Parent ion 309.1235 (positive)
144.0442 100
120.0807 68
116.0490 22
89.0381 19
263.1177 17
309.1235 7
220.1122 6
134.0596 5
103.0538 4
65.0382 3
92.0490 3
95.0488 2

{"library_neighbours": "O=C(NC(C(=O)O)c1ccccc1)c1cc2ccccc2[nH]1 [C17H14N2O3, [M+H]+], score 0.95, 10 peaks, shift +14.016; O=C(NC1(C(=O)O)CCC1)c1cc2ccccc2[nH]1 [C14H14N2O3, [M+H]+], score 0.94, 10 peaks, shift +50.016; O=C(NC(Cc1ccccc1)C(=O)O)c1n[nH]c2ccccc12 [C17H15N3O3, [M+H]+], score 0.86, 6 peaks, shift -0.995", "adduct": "[M+H]+", "formula": "C18H16N2O3", "diagnostic_ions": "120.0807 = phenylalanine immonium", "rdbe": "12", "groups": "carboxylic acid; amide; benzene ring; indole", "smiles": "O=C(NC(Cc1ccccc1)C(=O)O)c1cc2ccccc2[nH]1", "instrument": "Orbitrap ID-X", "collision_energy": "stepped or merged NCE 15/20/60"}
